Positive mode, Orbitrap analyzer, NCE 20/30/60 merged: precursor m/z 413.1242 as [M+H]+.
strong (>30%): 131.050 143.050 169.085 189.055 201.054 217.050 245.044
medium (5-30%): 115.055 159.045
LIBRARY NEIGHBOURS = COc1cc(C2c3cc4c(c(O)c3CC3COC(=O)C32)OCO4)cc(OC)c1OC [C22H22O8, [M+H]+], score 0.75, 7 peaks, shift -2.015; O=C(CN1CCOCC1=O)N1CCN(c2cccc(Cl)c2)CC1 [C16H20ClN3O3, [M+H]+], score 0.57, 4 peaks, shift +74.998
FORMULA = C22H20O8
CLASS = Lignans, neolignans and related compounds > Lignan lactones
NP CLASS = Shikimates and Phenylpropanoids > Lignans > Arylnaphthalene and aryltetralin lignans
NAME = Podophyllotoxone
SMILES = COc1cc(C2c3cc4c(cc3C(=O)C3COC(=O)C32)OCO4)cc(OC)c1OC
MAIN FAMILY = Berberidaceae
